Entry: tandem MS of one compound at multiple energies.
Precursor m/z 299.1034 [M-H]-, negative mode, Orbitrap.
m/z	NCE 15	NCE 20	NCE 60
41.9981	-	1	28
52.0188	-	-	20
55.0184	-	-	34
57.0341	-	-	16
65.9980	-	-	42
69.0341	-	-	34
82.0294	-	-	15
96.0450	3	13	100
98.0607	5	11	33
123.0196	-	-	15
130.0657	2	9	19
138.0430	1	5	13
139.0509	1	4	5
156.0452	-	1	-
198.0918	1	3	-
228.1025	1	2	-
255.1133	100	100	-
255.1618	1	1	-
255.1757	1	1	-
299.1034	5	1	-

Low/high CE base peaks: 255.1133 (C15H15N2O2-) / 96.0450 (C5H6NO-).
FRAGMENTS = 255.1133 C15H15N2O2-, 138.0430 C6H6N2O2-, 130.0657 C9H8N-, 123.0196 C5H3N2O2-, 98.0607 C5H8NO-, 96.0450 C5H6NO-, 82.0294 C4H4NO-, 69.0341 C4H5O-
FORMULA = C16H16N2O4
SMILES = Cc1noc(C)c1C(=O)NC1(C(=O)O)CCc2ccccc21
